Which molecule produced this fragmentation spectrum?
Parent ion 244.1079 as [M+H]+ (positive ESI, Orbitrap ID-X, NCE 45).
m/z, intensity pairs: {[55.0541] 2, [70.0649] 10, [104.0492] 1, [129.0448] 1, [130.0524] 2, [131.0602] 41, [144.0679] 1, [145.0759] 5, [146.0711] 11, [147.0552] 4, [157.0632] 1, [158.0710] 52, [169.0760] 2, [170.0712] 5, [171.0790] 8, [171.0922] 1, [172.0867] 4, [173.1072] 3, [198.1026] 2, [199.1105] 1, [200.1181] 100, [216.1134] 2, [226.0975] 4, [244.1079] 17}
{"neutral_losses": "CO2 (carbon dioxide) to 200.1181", "formula": "C13H13N3O2", "smiles": "O=C(O)C1CCCN1c1ncnc2ccccc12", "name": "1-(quinazolin-4-yl)pyrrolidine-2-carboxylic acid"}
